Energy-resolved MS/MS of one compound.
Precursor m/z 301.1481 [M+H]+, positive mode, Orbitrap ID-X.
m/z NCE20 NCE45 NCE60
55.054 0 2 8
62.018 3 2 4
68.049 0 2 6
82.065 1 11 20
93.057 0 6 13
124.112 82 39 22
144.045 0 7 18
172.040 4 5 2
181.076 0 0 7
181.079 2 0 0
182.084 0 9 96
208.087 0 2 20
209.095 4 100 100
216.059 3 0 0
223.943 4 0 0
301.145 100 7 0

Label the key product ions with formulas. 124.112 C8H14N+; 93.057 C6H7N+; 82.065 C5H8N+
Predicted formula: C16H20N4S
Report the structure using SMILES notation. CC1CC(Nc2nc(-c3ccccc3)ns2)CN1C1CC1
